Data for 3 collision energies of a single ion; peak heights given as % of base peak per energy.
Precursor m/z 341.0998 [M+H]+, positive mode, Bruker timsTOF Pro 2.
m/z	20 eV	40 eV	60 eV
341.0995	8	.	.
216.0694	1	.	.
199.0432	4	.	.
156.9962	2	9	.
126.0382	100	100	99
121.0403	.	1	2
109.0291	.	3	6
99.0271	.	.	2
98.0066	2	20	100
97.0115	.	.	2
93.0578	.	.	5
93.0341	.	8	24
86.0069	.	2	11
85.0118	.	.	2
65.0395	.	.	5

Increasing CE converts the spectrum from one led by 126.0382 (C6H8NS+) to one led by 98.0066 (C4H4NS+).
- For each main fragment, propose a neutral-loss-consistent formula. 126.0382 C6H8NS+, 98.0066 C4H4NS+, 93.0341 C6H5O+, 86.0069 C3H4NS+
- Formula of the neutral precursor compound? C15H20N2O3S2
- Assigned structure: CCC(NS(=O)(=O)c1ccc(OC(C)C)cc1)c1nccs1
